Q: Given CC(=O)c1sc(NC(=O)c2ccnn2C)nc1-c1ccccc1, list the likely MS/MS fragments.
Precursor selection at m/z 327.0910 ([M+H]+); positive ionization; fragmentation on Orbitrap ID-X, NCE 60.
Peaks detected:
54.034 55
83.060 28 C4H7N2+
105.033 87
109.039 999 C5H5N2O+
127.050 39
245.038 47 C12H9N2O2S+
